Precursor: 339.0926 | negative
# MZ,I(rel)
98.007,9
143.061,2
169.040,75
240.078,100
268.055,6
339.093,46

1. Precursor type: [M-H]-
2. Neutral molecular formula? C17H16N4O2S
3. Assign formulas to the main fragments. 240.078 C13H10N3O2-, 169.040 C10H5N2O-, 98.007 C4H4NS-
4. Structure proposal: c1(NC(=O)c2cnc(C)s2)cc(C(=O)NCC)c2ccccc2n1
5. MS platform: Bruker timsTOF Pro 2
6. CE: stepped 20/40/60 eV
7. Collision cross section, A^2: 187.1
